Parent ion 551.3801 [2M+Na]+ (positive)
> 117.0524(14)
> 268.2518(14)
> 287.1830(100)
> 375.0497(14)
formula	C14H24N4O
instrument	Bruker timsTOF Pro 2
collision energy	40 eV
ccs	239.1
